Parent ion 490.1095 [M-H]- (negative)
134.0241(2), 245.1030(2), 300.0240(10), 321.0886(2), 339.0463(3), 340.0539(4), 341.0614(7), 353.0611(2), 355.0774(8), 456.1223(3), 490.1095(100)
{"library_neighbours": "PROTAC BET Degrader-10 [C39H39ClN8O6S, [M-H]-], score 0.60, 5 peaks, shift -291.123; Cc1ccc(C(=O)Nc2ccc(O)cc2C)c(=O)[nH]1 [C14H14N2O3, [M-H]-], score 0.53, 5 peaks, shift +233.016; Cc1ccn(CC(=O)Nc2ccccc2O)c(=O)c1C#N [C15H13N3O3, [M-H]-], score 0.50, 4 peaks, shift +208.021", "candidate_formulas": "C12H26ClF4N7O3S2 (+0.9 ppm), C14H23F6N3O7S (+1.4 ppm), C25H22ClN5O2S (-3.0 ppm), C16H24ClFN9O2PS (-3.3 ppm), C25H28Cl2NO3P (-3.3 ppm); 196 CHNOPSFCl formulas within 5 ppm", "formula": "C25H22ClN5O2S", "fragments": "355.0774 C18H16ClN4S-", "class": "Organoheterocyclic compounds > Thienodiazepines", "smiles": "c12nnc(C)n1-c1sc(C)c(C)c1C(c1ccc(Cl)cc1)=NC2CC(=O)Nc1ccc(O)cc1", "name": "birabresib", "instrument": "Orbitrap ID-X", "collision_energy": "NCE 20"}
